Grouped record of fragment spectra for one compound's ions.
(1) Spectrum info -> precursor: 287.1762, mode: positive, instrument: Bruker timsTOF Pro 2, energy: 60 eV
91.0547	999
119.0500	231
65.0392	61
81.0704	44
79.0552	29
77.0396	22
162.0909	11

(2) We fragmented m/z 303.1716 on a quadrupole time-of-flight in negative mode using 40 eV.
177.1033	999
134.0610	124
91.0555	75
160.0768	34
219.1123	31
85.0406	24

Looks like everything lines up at 304.1795 from 287.1762 as [M+H-H2O]+, 304.1789 from 303.1716 as [M-H]- neutral.
formula	C17H24N2O3
fragments	from the [M-H]- precursor, 219.1123 C12H15N2O2-, 177.1033 C10H13N2O-, 160.0768 C10H10NO-, 134.0610 C8H8NO-, 91.0555 C7H7-
smiles	Cc1cccc(C(=O)NCCNC(=O)CC2(O)CCCC2)c1
